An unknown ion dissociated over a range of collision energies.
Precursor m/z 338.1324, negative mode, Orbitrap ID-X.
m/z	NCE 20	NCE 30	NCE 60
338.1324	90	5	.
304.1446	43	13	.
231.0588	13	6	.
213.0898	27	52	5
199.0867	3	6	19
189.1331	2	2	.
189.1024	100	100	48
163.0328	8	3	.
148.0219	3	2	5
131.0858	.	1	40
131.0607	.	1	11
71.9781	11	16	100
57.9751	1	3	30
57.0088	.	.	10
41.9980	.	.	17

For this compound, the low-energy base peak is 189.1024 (C11H13N2O-) and the high-energy base peak is 71.9781 (CN2S-).
1. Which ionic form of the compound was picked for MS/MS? [M-H]-
2. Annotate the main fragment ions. 231.0588 C12H11N2OS-, 189.1024 C11H13N2O-, 131.0858 C10H11-, 71.9781 CN2S-, 57.9751 CNS-, 41.9980 CNO-
3. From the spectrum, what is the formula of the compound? C19H21N3OS
4. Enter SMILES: c1cc(C)ccc1C1CC1C(=O)NNC(=S)NCc1ccccc1
